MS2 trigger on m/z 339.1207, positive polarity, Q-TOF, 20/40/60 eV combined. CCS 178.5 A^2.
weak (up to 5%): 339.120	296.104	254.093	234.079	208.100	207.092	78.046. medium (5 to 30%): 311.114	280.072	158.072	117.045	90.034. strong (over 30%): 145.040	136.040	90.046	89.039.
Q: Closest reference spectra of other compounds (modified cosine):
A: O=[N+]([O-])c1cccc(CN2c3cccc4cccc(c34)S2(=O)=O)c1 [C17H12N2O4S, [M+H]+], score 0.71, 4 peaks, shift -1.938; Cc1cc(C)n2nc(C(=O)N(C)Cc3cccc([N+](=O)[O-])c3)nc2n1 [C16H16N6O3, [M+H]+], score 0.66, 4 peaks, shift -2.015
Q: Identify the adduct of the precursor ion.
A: [M+H]+
Q: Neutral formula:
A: C16H14N6O3
Q: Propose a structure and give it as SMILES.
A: CN(Cc1cccc([N+](=O)[O-])c1)C(=O)c1cccc(-n2cnnn2)c1
